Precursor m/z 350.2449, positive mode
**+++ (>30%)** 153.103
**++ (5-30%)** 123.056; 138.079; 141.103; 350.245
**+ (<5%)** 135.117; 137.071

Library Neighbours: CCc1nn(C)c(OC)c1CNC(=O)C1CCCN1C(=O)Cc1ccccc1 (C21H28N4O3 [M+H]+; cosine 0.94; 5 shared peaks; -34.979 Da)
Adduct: [M+H]+
Neutral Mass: 349.2365
Candidate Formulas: C16H32FN3O4 (-0.2 ppm), C19H31N3O3 (+3.1 ppm), C19H31F4N (-4.7 ppm), C14H32ClN7O (+5.5 ppm), C19H34ClF2N (+8.1 ppm); 16 CHNOPSFCl formulas within 10 ppm
Formula: C19H31N3O3
Smiles: C1(C2(O)CC(C(=O)NCc3c(CC)nn(C)c3OC)C2)CCCCC1
Instrument: Bruker timsTOF Pro 2
Collision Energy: 20/40/60 eV combined
Ccs: 191.7
